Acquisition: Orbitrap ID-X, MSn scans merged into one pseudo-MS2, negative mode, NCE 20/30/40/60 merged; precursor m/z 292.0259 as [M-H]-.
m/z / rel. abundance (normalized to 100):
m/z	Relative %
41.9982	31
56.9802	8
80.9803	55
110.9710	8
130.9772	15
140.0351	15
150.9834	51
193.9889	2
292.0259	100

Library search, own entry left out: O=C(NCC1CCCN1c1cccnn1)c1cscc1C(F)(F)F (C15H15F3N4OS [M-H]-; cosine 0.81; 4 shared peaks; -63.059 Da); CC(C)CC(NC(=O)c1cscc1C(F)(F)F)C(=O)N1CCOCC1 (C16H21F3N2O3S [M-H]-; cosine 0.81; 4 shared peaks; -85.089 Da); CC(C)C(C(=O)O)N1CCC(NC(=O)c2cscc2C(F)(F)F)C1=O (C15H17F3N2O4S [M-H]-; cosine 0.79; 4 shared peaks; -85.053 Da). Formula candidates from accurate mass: C11H10F3NO3S (-0.6 ppm), C8H9ClFN5O4 (+1.6 ppm), C6H11ClF3N5OS (+2.3 ppm); 26 CHNOPSFCl formulas within 5 ppm. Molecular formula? C11H10F3NO3S. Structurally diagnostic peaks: 41.9982 = cyanate. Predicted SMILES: O=C(NCC1(C(=O)O)CC1)c1cscc1C(F)(F)F.
